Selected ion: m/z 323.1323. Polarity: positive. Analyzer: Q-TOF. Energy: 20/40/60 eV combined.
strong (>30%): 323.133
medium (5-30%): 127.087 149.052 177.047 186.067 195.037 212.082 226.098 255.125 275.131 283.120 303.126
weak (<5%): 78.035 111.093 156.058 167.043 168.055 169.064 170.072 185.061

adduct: [M+H]+
fragments: 303.126 C15H16FN4O2+, 283.120 C15H15N4O2+, 226.098 C13H12N3O+, 195.037 C9H5F2N2O+, 127.087 C6H11N2O+
formula: C15H16F2N4O2
smiles: CC1CN(C)C(=O)CN1C(=O)c1c(C(F)F)nc2ccccn12
